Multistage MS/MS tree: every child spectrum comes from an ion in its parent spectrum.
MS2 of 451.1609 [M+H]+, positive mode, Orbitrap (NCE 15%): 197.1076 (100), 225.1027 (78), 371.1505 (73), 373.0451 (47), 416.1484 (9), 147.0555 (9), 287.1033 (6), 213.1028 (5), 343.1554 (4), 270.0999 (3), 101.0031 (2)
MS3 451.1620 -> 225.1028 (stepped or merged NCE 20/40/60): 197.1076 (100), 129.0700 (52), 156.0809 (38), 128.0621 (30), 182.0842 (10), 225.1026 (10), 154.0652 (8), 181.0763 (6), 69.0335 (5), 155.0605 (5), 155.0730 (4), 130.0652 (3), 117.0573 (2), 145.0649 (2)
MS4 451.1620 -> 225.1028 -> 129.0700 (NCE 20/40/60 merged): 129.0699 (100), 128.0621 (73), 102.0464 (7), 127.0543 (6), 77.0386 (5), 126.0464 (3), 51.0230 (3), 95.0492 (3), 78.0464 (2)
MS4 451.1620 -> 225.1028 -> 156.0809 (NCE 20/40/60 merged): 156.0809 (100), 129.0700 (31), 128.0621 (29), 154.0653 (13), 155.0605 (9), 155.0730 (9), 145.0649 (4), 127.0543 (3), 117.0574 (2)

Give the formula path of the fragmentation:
C23H23N4O6+ -(C9H10N2O5)-> C14H13N2O+ -(C3H3NO)-> C11H10N+
Q: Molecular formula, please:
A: C23H22N4O6
Q: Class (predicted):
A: Organoheterocyclic compounds > Diazanaphthalenes > Benzodiazines
Q: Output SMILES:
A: CC1(C)C(=O)N2c3ccccc3C(O)(CC(C(=O)O)n3cnc4ccccc4c3=O)C2N1O
